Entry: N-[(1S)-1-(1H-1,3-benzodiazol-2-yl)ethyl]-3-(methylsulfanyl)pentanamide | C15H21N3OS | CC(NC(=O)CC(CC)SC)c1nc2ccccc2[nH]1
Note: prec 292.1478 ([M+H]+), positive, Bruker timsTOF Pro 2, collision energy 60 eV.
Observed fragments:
65.039 98 C5H5+
77.039 23 C6H5+
89.042 119 C4H9S+
92.050 764
118.065 33
119.061 217 C7H7N2+
145.077 999 C9H9N2+
